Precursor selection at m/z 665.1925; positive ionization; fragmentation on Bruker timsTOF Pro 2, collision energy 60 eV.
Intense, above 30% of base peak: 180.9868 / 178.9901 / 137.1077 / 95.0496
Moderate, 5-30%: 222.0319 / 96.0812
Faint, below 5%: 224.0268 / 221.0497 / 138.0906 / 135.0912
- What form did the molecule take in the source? [2M+H]+
- Neutral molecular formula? C17H17ClN2O3
- Which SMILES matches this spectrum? O=C1CC2(CCC2)N(C(=O)c2ccc(Cl)c3occc23)CCN1
